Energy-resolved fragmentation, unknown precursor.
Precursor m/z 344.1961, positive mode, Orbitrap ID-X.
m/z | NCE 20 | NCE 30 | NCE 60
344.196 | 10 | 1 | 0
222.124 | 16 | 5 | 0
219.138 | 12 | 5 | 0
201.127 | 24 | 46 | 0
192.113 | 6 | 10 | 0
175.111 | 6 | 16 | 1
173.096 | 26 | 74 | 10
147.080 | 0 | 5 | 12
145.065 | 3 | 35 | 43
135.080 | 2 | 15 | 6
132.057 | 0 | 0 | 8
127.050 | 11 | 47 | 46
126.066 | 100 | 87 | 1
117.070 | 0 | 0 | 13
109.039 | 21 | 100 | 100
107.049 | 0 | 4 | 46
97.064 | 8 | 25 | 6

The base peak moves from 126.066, C5H8N3O+, at the lowest energy to 109.039, C5H5N2O+, at the highest.
1. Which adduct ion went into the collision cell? [M+H]+
2. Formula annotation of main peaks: 222.124 C11H16N3O2+, 219.138 C14H19O2+, 201.127 C14H17O+, 175.111 C12H15O+, 173.096 C12H13O+, 147.080 C10H11O+, 145.065 C10H9O+, 135.080 C9H11O+
3. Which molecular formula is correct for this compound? C19H25N3O3
4. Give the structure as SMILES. CCOc1ccc(C2(CNC(=O)c3ccn(C)n3)CCOCC2)cc1
5. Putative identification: N-{[4-(4-ethoxyphenyl)oxan-4-yl]methyl}-1-methyl-1H-pyrazole-3-carboxamide
